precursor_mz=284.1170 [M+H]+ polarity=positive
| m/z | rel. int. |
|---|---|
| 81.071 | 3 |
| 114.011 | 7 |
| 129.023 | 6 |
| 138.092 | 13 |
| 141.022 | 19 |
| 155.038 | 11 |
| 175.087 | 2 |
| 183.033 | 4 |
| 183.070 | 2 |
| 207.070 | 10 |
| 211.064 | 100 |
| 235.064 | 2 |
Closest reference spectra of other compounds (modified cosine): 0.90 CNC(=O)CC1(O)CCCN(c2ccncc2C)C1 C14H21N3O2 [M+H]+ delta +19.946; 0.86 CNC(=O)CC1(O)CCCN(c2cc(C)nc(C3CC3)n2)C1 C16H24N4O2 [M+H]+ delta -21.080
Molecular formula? C13H18ClN3O2
What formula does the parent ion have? C13H19ClN3O2+
Main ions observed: 211.064 C10H12ClN2O+; 207.070 C11H12ClN2+; 183.033 C8H8ClN2O+; 155.038 C7H8ClN2+; 141.022 C6H6ClN2+; 138.092 C8H12NO+; 129.023 C5H6ClN2+; 114.011 C5H5ClN+
Connectivity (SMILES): CNC(=O)CC1(O)CCCN(c2ccncc2Cl)C1
Which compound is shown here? 2-[1-(3-chloropyridin-4-yl)-3-hydroxypiperidin-3-yl]-N-methylacetamide
Instrument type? Bruker timsTOF Pro 2
Energy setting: 40 eV
Collision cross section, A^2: 162.5
